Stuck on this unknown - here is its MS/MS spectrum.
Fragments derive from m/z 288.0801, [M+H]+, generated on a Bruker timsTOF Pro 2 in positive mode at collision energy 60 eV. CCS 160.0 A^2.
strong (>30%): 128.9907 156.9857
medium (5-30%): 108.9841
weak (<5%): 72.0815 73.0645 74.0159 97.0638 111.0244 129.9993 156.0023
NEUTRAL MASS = 287.0724
PRECURSOR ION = C13H16ClFNO3+
FRAGMENTS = 156.9857 C7H3ClFO+; 156.0023 C7H4ClFN+; 128.9907 C6H3ClF+; 108.9841 C6H2Cl+
FORMULA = C13H15ClFNO3
RDBE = 6
GROUPS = carboxylic acid; amide; benzene ring; aryl fluoride; aryl chloride
SMILES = CCC(C)(CC(=O)O)NC(=O)c1ccc(Cl)cc1F
